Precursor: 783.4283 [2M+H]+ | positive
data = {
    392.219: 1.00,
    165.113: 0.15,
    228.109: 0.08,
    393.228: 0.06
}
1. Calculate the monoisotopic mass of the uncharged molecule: 391.2121
2. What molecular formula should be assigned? C21H25N7O
3. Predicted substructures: urea, benzene ring, piperazine, pyrazole
4. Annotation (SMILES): CCc1c(NC(=O)N2CCN(c3cnccn3)CC2)cnn1-c1cccc(C)c1
5. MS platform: Bruker timsTOF Pro 2
6. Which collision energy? 40 eV
7. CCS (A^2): 289.9
